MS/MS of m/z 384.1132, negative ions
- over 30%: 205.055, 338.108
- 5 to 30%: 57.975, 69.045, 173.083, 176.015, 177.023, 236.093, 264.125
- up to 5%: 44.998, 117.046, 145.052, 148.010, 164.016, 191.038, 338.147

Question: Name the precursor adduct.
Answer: [M+HCOO]-
Question: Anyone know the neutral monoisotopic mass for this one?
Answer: 339.1154
Question: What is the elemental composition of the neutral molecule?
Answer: C17H17N5OS
Question: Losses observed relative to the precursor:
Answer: CH2O2 (formic acid from the adduct) to 338.108
Question: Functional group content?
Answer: amide, thioether, benzene ring, pyridine
Question: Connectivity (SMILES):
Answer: CCn1c(SCC(=O)Nc2ccccc2)nnc1-c1cccnc1
Question: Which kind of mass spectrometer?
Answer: Orbitrap ID-X, MSn scans merged into one pseudo-MS2
Question: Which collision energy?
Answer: NCE 15/20/40/60 merged
